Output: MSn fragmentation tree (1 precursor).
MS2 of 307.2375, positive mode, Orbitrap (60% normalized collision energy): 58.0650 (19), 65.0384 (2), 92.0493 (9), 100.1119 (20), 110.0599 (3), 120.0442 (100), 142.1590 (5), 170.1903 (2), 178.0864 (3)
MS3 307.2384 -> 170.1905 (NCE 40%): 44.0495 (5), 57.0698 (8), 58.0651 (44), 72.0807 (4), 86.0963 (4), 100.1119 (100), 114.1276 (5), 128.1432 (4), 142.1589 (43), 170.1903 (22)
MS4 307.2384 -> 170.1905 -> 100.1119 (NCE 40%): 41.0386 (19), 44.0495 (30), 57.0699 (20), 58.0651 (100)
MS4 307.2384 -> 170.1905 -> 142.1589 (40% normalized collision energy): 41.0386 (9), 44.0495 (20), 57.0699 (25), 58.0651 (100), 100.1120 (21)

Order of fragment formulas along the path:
C18H31N2O2+ -(C7H7NO2)-> C11H24N+ -(C5H10)-> C6H14N+
C18H31N2O2+ -(C7H7NO2)-> C11H24N+ -(C2H4)-> C9H20N+
1. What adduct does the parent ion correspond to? [M+H]+
2. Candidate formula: C18H30N2O2
3. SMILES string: CCCCN(CCCC)CCCOC(=O)c1ccc(N)cc1
4. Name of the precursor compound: butacaine
